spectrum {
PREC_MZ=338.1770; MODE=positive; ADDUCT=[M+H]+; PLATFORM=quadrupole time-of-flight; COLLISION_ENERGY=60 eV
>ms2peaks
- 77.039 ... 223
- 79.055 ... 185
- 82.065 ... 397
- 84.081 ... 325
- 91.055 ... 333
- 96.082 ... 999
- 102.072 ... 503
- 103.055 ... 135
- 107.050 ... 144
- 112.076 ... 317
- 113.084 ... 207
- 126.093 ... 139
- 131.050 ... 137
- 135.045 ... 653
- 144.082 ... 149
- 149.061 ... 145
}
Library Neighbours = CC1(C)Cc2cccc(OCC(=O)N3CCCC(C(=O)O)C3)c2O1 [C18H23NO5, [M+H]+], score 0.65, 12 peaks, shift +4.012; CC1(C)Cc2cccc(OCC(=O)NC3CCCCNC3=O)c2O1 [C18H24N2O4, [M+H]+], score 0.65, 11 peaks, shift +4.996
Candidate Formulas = C18H24FNO4 (+2.3 ppm), C14H29ClN3O2P (+3.4 ppm), C16H32ClNS2 (+9.7 ppm); 34 CHNOPSFCl formulas within 10 ppm
Formula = C18H24FNO4
Smiles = CC1(C)Cc2cccc(OCC(=O)N3CCCC(F)(CO)C3)c2O1
Name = 2-[(2,2-dimethyl-2,3-dihydro-1-benzofuran-7-yl)oxy]-1-[3-fluoro-3-(hydroxymethyl)piperidin-1-yl]ethan-1-one
